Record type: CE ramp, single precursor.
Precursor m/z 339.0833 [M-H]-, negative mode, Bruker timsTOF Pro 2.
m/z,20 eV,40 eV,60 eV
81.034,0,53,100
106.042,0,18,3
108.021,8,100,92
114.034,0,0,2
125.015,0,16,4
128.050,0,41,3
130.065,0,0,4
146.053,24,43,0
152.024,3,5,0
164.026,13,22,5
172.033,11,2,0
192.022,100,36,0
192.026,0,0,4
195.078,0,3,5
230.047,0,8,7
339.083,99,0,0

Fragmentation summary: 192.022 C10H7ClNO-, 172.033 C6H4F2N3O-, 146.053 C5H6F2N3-, 128.050 C9H6N-, 108.021 C4H2N3O-. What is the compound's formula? C15H15ClF2N4O. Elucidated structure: c1cc(Cl)cc2c1CN(C(=O)Nc1cnn(CC(F)F)c1)CC2.
